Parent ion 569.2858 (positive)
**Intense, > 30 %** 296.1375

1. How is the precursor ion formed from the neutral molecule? [2M+Na]+
2. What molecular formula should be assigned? C15H19N3O2
3. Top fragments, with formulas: 296.1375 C15H19N3NaO2+
4. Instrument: Bruker timsTOF Pro 2
5. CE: 20 eV
6. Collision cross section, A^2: 230.6
